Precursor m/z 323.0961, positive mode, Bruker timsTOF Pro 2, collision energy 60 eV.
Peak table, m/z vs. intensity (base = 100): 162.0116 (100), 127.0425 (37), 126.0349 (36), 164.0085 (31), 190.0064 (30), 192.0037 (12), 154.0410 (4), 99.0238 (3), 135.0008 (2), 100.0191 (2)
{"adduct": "[M+H]+", "neutral_mass": "322.0884", "precursor_ion": "C16H17ClFN2O2+", "fragments": "126.0349 C6H5FNO+", "formula": "C16H16ClFN2O2", "rdbe": "9", "groups": "amide, alcohol, benzene ring, pyridine, piperidine, aryl chloride", "smiles": "O=C(c1ccc(Cl)c2cccnc12)N1CCCC(F)(CO)C1"}
